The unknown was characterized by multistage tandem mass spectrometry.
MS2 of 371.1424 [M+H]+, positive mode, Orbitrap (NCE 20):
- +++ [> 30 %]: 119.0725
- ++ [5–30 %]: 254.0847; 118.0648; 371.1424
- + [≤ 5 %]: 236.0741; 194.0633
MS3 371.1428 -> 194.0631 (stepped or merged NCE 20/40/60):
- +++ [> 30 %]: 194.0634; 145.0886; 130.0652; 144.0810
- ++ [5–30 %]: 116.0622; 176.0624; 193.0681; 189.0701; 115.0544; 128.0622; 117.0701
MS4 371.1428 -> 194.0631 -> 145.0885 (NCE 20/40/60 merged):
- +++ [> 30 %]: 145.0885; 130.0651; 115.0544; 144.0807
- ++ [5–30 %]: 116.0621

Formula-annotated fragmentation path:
C20H23N2O3S+ -(C10H11NO2)-> C10H12NOS+ -(HOS)-> C10H11N+
Question: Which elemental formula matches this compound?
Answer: C20H22N2O3S
Question: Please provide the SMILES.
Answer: CC(=O)N1CCc2ccc(S(=O)(=O)N3CCc4ccccc43)cc2CC1
